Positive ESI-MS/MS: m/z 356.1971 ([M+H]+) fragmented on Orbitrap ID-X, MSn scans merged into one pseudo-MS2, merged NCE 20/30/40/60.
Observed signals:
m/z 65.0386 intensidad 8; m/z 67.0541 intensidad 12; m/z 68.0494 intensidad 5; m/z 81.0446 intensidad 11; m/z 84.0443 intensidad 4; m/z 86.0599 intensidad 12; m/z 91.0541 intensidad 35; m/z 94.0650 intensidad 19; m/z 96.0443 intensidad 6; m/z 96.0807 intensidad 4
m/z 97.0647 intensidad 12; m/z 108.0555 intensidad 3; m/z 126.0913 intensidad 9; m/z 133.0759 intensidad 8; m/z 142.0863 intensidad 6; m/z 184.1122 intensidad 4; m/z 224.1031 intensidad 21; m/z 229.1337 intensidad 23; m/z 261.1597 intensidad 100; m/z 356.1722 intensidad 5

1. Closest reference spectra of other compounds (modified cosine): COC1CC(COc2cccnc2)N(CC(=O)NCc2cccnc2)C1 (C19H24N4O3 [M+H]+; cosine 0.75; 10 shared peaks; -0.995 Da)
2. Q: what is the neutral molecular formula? C20H25N3O3
3. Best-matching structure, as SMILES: COC1CC(COc2cccnc2)N(CC(=O)NCc2ccccc2)C1
